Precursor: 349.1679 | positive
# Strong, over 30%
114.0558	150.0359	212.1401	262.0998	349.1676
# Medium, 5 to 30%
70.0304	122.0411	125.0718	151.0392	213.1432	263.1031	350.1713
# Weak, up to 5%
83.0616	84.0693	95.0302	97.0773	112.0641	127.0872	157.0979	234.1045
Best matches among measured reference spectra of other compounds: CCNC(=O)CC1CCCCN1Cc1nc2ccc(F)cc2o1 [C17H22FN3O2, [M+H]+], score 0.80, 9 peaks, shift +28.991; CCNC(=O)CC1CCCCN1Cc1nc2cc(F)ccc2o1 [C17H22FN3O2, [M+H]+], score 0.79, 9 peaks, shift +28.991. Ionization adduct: [M+H]+. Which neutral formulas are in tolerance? C17H21FN4O3 (+2.5 ppm), C14H26Cl2N6 (+2.9 ppm), C13H25F4N2O2P (+4.7 ppm), C15H21ClN8 (+8.2 ppm), C15H29N2O3PS (-8.7 ppm); 58 CHNOPSFCl formulas within 10 ppm. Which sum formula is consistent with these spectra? C17H21FN4O3. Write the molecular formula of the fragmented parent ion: C17H22FN4O3+. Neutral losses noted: C4H9NO (morpholine) to 262.0998. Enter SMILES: O=C(N1CCOCC1)N1CCN(Cc2nc3ccc(F)cc3o2)CC1. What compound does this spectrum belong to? 6-fluoro-2-{[4-(morpholine-4-carbonyl)piperazin-1-yl]methyl}-1,3-benzoxazole. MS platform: Bruker timsTOF Pro 2. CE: 20/40/60 eV combined. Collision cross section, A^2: 182.8.
